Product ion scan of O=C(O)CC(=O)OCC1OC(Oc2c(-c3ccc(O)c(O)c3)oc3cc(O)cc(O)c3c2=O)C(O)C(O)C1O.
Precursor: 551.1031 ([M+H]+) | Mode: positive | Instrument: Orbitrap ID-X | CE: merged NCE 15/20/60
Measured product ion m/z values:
69.0335 0.05 "C4H5O+"
81.0335 0.07 "C5H5O+"
85.0284 0.07 "C4H5O2+"
87.0077 0.05 "C3H3O3+"
127.0391 0.09 "C6H7O3+"
145.0498 0.05 "C6H9O4+"
229.0499 0.04
303.0506 1.00 "C15H11O7+"
